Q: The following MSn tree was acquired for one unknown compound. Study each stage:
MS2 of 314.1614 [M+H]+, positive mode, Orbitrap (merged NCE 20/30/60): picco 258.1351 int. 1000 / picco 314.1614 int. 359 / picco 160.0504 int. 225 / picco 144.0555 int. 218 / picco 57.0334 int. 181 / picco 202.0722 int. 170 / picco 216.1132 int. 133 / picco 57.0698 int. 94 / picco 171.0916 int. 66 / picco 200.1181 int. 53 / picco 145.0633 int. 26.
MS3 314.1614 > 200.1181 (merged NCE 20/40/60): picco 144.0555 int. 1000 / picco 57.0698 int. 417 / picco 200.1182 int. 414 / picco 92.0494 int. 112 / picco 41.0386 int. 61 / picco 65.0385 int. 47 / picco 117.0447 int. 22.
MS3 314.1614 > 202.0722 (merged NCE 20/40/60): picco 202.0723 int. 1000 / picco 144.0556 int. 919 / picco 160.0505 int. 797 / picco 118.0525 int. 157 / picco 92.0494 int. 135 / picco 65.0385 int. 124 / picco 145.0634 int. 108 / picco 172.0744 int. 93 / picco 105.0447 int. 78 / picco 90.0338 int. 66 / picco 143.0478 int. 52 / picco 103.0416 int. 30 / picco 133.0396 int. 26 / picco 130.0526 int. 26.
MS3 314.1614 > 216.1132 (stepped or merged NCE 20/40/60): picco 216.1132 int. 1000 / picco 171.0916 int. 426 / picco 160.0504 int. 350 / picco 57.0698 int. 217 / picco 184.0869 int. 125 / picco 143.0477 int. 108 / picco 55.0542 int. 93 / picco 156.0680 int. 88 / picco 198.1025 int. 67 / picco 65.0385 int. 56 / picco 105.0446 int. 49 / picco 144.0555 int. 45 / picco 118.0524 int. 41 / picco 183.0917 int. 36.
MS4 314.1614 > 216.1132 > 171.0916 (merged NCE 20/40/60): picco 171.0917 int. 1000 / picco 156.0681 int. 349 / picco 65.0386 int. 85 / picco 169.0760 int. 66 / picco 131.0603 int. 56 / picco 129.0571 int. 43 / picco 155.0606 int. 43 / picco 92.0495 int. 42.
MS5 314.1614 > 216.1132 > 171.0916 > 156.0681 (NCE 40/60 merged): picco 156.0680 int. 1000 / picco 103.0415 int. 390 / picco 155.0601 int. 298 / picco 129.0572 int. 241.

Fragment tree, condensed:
C16H20N5O2+ -(C7H12O)-> C9H8N5O+
Formula	C16H19N5O2
Smiles	CCC(=O)Nc1nonc1-c1nc2ccccc2n1CC(C)C
